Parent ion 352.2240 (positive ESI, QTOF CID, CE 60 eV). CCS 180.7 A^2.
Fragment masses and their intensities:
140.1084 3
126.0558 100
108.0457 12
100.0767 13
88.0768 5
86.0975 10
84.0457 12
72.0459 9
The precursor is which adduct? [M+H]+. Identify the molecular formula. C18H29N3O4. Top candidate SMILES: Cc1cc(O)cc(=O)n1CCC(=O)NCC(C(C)C)N1CCOCC1.
